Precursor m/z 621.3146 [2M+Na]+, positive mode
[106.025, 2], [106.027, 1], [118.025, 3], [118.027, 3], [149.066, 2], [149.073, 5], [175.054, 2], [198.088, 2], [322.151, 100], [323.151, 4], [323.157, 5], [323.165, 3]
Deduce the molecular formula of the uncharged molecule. C17H21N3O2. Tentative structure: Cc1cc(CN(C)C(=O)NCC2(c3ccccc3)CC2)no1. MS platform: Bruker timsTOF Pro 2. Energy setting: 60 eV. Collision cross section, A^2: 244.5.
